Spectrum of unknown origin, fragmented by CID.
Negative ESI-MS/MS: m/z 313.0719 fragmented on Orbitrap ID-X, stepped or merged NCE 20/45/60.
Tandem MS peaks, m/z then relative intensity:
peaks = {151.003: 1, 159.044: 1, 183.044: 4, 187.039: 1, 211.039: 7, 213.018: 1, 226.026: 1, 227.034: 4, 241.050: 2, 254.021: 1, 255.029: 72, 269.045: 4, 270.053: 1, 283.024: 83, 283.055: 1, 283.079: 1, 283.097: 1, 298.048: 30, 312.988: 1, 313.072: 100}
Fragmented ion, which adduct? [M-H]-. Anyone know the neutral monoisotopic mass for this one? 314.0790. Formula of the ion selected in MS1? C17H13O6-. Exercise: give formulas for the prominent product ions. 298.048 C16H10O6-, 283.024 C15H7O6-, 269.045 C15H9O5-, 255.029 C14H7O5-. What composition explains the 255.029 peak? C14H7O5-. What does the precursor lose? CH3 (a methyl radical) to 298.048. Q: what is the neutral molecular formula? C17H14O6. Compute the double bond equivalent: 11. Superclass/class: Flavonoids. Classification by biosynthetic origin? Shikimates and Phenylpropanoids; Flavonoids; Flavonols. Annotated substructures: phenol; methoxy; benzene ring. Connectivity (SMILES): c1(=O)c(OC)c(-c2ccc(OC)cc2)oc2cc(O)cc(O)c12. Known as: Ermanin.
